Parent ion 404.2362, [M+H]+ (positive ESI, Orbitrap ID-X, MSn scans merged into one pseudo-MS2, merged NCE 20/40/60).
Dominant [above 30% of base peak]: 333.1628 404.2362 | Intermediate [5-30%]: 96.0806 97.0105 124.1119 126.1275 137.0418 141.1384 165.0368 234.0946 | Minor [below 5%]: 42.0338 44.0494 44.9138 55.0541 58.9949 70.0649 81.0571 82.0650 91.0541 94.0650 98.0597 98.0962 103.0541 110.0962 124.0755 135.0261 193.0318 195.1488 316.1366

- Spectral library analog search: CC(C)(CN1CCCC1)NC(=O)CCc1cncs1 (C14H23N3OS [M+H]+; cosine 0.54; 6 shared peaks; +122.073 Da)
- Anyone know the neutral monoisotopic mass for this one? 403.2293
- Which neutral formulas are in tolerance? C20H35FNO4P (+0.4 ppm), C22H33N3O2S (-1.1 ppm), C16H32F3N3O5 (-1.2 ppm), C20H27F2N7 (-1.7 ppm), C30H29N (-2.7 ppm); 33 CHNOPSFCl formulas within 5 ppm
- Which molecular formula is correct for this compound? C22H33N3O2S
- What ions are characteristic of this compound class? 70.0649 = pyrrolinium (proline/pyrrolidine immonium)
- How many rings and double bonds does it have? 8
- Proposed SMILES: CN1CCC(CCNC(=O)C2CCc3sc(C(=O)N4CCCC4)cc3C2)CC1
